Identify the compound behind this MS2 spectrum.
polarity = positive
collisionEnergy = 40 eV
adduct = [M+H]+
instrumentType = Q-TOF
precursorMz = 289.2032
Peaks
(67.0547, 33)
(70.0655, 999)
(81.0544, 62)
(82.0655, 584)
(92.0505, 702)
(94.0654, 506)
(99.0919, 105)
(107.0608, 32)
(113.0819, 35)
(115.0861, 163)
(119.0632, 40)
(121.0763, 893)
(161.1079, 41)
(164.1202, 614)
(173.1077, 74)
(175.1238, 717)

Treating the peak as [M+H]+ leaves a neutral of 289.2032 - 1.0073 = 288.1959 Da.
Exam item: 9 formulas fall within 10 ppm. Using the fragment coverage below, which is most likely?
C13H25FN4O2 -0.8 ppm, 64%
C16H24N4O +3.2 ppm, 95%
C9H21FN10 +8.5 ppm, 87%
The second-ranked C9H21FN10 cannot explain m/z 164.1202, whereas C16H24N4O assigns it as C9H14N3+.
Formula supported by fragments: C16H24N4O, +3.2 ppm, RDBE 7.
How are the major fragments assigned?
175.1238 C11H15N2+, loss of C5H10N2O
164.1202 C9H14N3+, loss of C7H11NO
121.0763 C7H9N2+, loss of C9H16N2O
92.0505 C6H6N+, loss of C10H19N3O
70.0655 C4H8N+, loss of C12H17N3O; pyrrolinium (proline/pyrrolidine immonium)
Which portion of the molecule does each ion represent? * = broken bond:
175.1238 *C1CCN(Cc2cccnc2)CC1
92.0505 *Cc1cccnc1
70.0655 *C1CCCN1
Output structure O=C(NC1CCN(Cc2cccnc2)CC1)C1CCCN1, formula C16H24N4O.
